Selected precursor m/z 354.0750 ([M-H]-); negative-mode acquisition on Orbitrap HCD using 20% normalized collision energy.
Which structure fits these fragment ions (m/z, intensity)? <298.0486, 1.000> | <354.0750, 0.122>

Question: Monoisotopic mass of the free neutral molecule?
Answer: 355.0836
Question: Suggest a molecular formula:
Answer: C17H14ClN5O2
Question: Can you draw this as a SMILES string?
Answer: O=c1c2cnc3nc(-c4ccc(Cl)cc4)nn3c2ccn1CCCO
